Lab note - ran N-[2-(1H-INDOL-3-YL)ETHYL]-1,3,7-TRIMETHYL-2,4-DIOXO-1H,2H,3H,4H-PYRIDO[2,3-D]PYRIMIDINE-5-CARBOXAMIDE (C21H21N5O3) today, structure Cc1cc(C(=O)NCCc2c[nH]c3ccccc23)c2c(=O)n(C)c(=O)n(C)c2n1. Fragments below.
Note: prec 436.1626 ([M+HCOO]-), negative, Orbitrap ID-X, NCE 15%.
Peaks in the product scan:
44.9979 11
190.0623 3
333.1353 14
390.1570 100
